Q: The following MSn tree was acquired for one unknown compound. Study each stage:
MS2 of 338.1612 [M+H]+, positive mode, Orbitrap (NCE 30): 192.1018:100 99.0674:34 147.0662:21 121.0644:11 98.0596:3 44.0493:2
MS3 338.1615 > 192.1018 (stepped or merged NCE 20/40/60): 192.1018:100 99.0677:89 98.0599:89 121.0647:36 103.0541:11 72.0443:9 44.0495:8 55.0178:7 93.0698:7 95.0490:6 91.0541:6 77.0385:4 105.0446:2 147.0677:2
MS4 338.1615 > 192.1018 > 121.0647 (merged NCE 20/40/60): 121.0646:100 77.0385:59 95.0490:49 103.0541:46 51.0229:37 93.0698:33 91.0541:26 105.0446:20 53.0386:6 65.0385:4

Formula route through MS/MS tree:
C18H20N5O2+ -(C7H6N4)-> C11H14NO2+ -(C3H5NO)-> C8H9O+
Formula	C18H19N5O2
Smiles	CC(Oc1ccccc1)C(=O)NCCn1ccnc1-c1cnccn1
